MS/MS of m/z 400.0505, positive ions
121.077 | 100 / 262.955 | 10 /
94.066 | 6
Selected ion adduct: [M+H]+
Based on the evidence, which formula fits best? C17H13ClF3N3OS
Neutral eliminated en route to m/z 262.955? C7H11N3
Molecular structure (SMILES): O=C(NC1CCc2cn[nH]c2C1)c1sc2cc(C(F)(F)F)ccc2c1Cl
MS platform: Bruker timsTOF Pro 2
CE: 40 eV
Collision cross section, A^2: 196.2
